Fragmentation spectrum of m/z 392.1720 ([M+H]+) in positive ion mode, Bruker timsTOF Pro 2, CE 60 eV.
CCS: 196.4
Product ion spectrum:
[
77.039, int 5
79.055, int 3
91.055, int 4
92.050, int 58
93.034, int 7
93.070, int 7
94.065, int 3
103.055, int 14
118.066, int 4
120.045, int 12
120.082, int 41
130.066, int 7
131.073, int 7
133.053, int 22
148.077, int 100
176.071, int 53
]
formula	C21H21N5O3
smiles	NC(=O)c1ccc(-n2cc(C)cn2)c(NC(=O)c2cccc(NC(=O)CC)c2)c1
